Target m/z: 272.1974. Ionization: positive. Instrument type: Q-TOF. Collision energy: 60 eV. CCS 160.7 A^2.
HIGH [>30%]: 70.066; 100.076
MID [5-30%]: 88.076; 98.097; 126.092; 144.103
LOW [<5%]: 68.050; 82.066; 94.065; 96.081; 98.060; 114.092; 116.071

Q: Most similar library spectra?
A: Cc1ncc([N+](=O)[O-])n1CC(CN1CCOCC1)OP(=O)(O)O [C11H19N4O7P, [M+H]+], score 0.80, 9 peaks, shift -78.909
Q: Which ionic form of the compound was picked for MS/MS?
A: [M+H]+
Q: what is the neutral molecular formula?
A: C13H25N3O3
Q: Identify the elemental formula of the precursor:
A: C13H26N3O3+
Q: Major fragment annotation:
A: 144.103 C7H14NO2+; 100.076 C5H10NO+; 70.066 C4H8N+
Q: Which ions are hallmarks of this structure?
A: 100.076 = methylene-morpholinium, 70.066 = pyrrolinium (proline/pyrrolidine immonium)
Q: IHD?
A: 3
Q: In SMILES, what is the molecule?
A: CN(CC(O)CN1CCOCC1)C(=O)C1CCCN1
